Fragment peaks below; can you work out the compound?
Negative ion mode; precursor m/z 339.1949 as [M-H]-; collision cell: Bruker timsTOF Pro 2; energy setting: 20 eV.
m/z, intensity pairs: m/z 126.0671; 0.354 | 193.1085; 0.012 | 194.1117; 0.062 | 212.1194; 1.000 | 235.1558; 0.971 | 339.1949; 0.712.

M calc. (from [M-H]-): 339.1949 + 1.0073 = 340.2022 Da
formula_candidates=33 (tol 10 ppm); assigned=C18H24N6O; error=+3.0 ppm; rdbe=10
Proposed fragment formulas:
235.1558 C12H19N4O-, loss of C6H4N2
212.1194 C13H14N3-, loss of C5H9N3O
126.0671 C5H8N3O-, loss of C13H15N3
Likely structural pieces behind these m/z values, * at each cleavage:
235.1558 *N1CCC(C2CC2)C1c1n[nH]c(=O)n1C(C)C
212.1194 *C1C(C2CC2)CCN1Cc1cc(C#N)c[nH]1
126.0671 *c1n[nH]c(=O)n1C(C)C
Confirmed: CC(C)n1c(C2C(C3CC3)CCN2Cc2cc(C#N)c[nH]2)n[nH]c1=O (C18H24N6O).
